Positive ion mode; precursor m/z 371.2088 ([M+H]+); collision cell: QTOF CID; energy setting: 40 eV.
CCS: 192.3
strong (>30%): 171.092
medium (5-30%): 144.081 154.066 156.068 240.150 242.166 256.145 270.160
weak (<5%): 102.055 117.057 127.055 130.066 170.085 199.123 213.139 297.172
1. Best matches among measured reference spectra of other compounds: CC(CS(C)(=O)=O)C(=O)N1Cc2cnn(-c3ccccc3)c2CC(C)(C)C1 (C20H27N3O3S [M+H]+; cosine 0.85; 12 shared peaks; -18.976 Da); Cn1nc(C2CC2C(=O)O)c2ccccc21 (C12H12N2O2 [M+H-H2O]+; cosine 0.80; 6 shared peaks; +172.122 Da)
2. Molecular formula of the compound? C20H26N4O3
3. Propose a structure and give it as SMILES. CCOC(=O)C(N)C(=O)N1Cc2cnn(-c3ccccc3)c2CC(C)(C)C1
